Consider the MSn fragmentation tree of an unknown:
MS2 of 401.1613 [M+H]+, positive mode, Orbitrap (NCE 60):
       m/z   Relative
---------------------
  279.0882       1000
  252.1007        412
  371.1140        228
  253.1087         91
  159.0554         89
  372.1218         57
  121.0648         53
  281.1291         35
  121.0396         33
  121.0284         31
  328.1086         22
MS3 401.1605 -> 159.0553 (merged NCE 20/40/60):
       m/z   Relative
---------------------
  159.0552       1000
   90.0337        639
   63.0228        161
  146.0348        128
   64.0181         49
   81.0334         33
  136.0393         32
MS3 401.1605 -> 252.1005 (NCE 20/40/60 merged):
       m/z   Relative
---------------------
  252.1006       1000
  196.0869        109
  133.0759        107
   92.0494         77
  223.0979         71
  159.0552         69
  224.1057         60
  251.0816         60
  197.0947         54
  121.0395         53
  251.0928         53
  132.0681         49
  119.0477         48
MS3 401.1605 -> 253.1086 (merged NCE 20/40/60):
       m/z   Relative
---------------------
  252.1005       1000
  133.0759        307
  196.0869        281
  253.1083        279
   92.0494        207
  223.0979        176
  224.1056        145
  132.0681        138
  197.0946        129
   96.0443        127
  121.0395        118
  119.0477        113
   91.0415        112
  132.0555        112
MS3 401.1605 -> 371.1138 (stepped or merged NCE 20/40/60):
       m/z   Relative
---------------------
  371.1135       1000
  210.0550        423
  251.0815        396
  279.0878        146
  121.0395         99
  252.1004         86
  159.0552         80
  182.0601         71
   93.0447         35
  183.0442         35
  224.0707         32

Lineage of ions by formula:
C23H21N4O3+ -(C9H9O2)-> C14H12N4O+
C23H21N4O3+ -(C9H8O2)-> C14H13N4O+
C23H21N4O3+ -(C2H6)-> C21H15N4O3+
1. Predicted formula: C23H20N4O3
2. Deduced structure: CCOc1ccccc1C(=O)Nc1ccc(-n2c(C)nc3ncccc3c2=O)cc1
